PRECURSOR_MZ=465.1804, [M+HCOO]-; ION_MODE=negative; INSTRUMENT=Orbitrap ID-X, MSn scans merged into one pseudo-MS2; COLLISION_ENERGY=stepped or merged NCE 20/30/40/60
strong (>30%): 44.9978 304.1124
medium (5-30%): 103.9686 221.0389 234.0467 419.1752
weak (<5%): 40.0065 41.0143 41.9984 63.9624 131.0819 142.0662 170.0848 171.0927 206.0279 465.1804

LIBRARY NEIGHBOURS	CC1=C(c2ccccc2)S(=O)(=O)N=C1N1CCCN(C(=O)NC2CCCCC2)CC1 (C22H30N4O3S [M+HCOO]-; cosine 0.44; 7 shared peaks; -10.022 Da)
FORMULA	C20H28N4O4S
PRECURSOR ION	C21H29N4O6S-
FRAGMENTS	419.1752 C20H27N4O4S-, 304.1124 C15H18N3O2S-, 221.0389 C10H9N2O2S-
SMILES	COCCCNC(=O)NC1CCN(C2=NS(=O)(=O)C(c3ccccc3)=C2C)CC1
NAME	1-(3-METHOXYPROPYL)-3-[1-(4-METHYL-1,1-DIOXIDO-5-PHENYL-3-ISOTHIAZOLYL)-4-PIPERIDINYL]UREA
